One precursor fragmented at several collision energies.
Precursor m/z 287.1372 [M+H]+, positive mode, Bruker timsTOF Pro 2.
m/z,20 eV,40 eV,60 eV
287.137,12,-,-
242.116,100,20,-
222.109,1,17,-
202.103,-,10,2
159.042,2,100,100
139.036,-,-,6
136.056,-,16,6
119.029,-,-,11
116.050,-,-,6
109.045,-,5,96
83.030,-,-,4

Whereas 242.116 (C13H15F3N+) is the most intense fragment under gentle conditions, 159.042 (C8H6F3+) prevails under harsh ones.
Formula: C14H17F3N2O
Smiles: NC(=O)C1(NCc2ccccc2C(F)(F)F)CCCC1
